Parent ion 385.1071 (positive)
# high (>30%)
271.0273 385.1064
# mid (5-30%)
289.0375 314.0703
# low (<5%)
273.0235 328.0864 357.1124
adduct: [M+H]+
neutral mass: 384.0989
candidate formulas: C19H17ClN4O3 (+2.4 ppm), C12H19F2N4O6P (-3.1 ppm), C19H17ClF4N2 (-4.7 ppm), C19H14F2N4O3 (-9.3 ppm); 175 CHNOPSFCl formulas within 10 ppm
formula: C19H17ClN4O3
fragments: 314.0703 C16H13ClN3O2+, 271.0273 C14H8ClN2O2+
groups: amide, lactam, benzene ring, piperazine, furan, pyrazole, aryl chloride
smiles: CN1CCN(C(=O)c2cc(-c3ccco3)n(-c3cccc(Cl)c3)n2)CC1=O
name: 4-[1-(3-chlorophenyl)-5-(furan-2-yl)-1H-pyrazole-3-carbonyl]-1-methylpiperazin-2-one
instrument: Bruker timsTOF Pro 2
collision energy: 20 eV
ccs: 192.7
